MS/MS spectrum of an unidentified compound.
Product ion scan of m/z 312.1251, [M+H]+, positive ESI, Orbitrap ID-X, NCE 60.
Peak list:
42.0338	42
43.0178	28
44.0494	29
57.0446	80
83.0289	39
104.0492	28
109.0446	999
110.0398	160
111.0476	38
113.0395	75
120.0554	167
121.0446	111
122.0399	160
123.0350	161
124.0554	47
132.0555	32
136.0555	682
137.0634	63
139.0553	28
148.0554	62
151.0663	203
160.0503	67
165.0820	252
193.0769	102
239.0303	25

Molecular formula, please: C16H14FN5O. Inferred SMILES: CC(=NNC(=O)Cn1nc2ccccc2n1)c1ccc(F)cc1.
